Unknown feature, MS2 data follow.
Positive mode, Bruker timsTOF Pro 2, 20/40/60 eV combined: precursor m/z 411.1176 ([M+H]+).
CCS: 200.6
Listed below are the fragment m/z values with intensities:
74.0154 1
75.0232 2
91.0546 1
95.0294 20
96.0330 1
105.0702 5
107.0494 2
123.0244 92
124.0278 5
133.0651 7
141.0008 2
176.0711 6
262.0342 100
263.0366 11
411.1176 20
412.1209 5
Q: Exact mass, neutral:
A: 410.1100
Q: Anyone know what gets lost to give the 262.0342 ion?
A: C9H11NO
Q: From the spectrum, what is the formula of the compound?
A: C22H19FN2O3S
Q: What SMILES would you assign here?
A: Cc1cc(NC(=O)c2cccc(F)c2)sc1C(=O)N1CCOc2ccccc2C1
